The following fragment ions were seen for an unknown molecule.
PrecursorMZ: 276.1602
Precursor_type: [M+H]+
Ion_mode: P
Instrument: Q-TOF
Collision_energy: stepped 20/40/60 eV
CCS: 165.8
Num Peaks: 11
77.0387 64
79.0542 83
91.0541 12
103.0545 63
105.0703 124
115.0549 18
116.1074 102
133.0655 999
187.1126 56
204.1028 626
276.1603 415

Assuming [M+H]+, subtracting the adduct gives 276.1602 - 1.0073 = 275.1529 Da for the neutral.
Neutral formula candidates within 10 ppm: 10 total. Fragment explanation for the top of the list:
C16H21NO3 +2.8 ppm, 99%
C11H22ClN5O +5.9 ppm, 40%
C10H22N5O2P +6.6 ppm, 49%
C9H18FN7O2 +8.4 ppm, 50%
Result: C16H21NO3 explains the most MS/MS signal at +2.8 ppm, RDBE 7.
Interpreting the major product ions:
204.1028 C12H14NO2+, loss of C4H8O
187.1126 C13H15O+, loss of C3H7NO2
133.0655 C9H9O+, loss of C7H13NO2
116.1074 C6H14NO+, loss of C10H8O2
105.0703 C8H9+, loss of C8H13NO3
103.0545 C8H7+, loss of C8H15NO3
79.0542 C6H7+, loss of C10H15NO3
77.0387 C6H5+, loss of C10H17NO3; phenyl
Pieces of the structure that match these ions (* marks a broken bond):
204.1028 *CCN(*)C(=O)Cc1ccc2c(c1)CCO2
133.0655 *Cc1ccc2c(c1)CCO2
116.1074 *N1CCOCC1(C)C
All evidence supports C16H21NO3 with the connectivity CC1(C)COCCN1C(=O)Cc1ccc2c(c1)CCO2.
